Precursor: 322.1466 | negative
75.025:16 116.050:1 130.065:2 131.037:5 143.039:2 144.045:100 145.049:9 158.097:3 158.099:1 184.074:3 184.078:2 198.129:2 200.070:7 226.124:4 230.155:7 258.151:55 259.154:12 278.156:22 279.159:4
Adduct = [M-H]-
Neutral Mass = 323.1533
Candidate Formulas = C17H22FNO4 (+1.8 ppm), C13H21N7OS (+3.2 ppm), C15H19F2N5O (-5.8 ppm); 31 CHNOPSFCl formulas within 10 ppm
Formula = C17H22FNO4
Name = 3-fluoro-4-[2-(methoxymethyl)-2-propylpyrrolidine-1-carbonyl]benzoic acid
Smiles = CCCC1(COC)CCCN1C(=O)c1ccc(C(=O)O)cc1F
Instrument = Bruker timsTOF Pro 2
Collision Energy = 40 eV
Ccs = 185.3
